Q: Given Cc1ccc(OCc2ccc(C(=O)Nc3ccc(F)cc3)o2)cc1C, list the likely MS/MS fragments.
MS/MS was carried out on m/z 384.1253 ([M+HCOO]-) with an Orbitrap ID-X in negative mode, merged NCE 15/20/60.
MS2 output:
m/z	Intensität (%)	Zuordnung
338.1195	100.0	C20H17FNO3-
217.0536	45.8
216.0453	7.8
188.0505	2.8
160.0556	4.4
121.0650	3.1
61.9877	39.5
44.9976	7.3
